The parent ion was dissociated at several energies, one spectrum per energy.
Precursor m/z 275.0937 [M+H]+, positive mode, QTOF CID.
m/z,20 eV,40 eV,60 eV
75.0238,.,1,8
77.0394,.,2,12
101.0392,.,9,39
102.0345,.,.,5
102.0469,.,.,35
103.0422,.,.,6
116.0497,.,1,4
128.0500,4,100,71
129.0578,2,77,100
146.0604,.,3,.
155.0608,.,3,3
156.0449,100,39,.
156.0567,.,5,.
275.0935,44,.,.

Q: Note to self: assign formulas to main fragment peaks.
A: 129.0578 C9H7N+, 128.0500 C9H6N+, 77.0394 C6H5+
Q: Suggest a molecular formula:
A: C16H10N4O
Q: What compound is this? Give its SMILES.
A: c1ccc(-c2noc(-c3cccc4cnccc34)n2)nc1
